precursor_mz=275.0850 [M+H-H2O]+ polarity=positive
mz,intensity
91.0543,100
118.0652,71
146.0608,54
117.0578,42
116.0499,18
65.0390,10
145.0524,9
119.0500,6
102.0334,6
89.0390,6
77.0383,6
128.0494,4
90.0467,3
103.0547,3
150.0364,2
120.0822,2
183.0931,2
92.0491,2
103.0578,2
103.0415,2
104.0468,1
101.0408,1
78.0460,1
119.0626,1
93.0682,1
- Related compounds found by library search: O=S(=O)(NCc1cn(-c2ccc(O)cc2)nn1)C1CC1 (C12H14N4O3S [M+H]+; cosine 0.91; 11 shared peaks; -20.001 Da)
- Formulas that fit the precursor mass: C14H16N2O3S (+0.4 ppm), C10H20F3O2PS (+3.1 ppm), C11H14F2N2O5 (+4.1 ppm), C13H19Cl2FN2 (-9.1 ppm); 47 CHNOPSFCl formulas within 10 ppm
- Provide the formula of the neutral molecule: C14H16N2O3S
- Which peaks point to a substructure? 77.0383 = phenyl
- Which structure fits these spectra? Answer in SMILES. o1nc(CS(=O)CC(=O)Nc2ccc(C)cc2)cc1C
- Which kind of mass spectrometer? Bruker timsTOF Pro 2
- Collision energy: 60 eV
- CCS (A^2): 158.2
